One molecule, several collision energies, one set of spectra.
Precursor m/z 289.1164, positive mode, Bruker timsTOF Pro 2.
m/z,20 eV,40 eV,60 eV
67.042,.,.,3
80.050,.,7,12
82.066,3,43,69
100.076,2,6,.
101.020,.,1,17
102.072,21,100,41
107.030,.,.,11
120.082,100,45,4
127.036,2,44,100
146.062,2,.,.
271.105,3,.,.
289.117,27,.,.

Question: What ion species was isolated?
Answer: [M+H]+
Question: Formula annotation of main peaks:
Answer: 120.082 C5H11FNO+, 107.030 C7H4F+, 102.072 C5H9FN+, 82.066 C5H8N+, 80.050 C5H6N+
Question: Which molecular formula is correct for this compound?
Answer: C13H15F3N2O2
Question: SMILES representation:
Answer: O=C(NCc1ccc(F)c(F)c1)N1CC(F)CC1CO
